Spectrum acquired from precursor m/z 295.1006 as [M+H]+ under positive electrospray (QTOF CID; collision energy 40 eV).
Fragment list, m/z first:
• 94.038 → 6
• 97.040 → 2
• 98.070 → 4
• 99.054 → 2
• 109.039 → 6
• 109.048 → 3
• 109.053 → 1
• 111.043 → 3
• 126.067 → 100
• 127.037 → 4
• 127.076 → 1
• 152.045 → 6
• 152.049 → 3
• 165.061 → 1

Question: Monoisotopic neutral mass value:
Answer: 294.0928
Question: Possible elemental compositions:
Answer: C13H12F2N4O2 (+1.7 ppm), C15H18O4S (+2.5 ppm), C13H20F2OS2 (+3.3 ppm), C12H17ClF2N2O2 (-4.6 ppm), C8H15FN6O3S (+7.8 ppm); 39 CHNOPSFCl formulas within 10 ppm
Question: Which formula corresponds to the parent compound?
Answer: C13H12F2N4O2
Question: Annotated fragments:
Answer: 152.045 C6H6N3O2+; 126.067 C5H8N3O+; 109.039 C5H5N2O+; 98.070 C4H8N3+; 94.038 C4H4N3+
Question: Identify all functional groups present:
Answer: urea, benzene ring, aryl fluoride
Question: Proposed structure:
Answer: n1ccn(C)c(=O)c1NC(=O)NCc1cc(F)ccc1F
